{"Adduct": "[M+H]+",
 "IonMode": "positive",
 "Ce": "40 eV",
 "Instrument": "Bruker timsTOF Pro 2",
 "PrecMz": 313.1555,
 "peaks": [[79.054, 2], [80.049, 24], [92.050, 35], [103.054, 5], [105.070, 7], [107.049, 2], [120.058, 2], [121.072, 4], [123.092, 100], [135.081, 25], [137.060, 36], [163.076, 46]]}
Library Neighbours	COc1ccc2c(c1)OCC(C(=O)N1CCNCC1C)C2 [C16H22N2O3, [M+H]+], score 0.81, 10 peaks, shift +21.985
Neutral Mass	312.1474
Candidate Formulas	C16H25O4P (-2.6 ppm), C18H20N2O3 (+2.7 ppm), C18H23ClF2 (+8.3 ppm); 36 CHNOPSFCl formulas within 10 ppm
Formula	C18H20N2O3
Smiles	C1Oc2cc(OC)ccc2CC1C(=O)N(C)Cc1ccccn1
Name	7-methoxy-N-methyl-N-[(pyridin-2-yl)methyl]-3,4-dihydro-2H-1-benzopyran-3-carboxamide
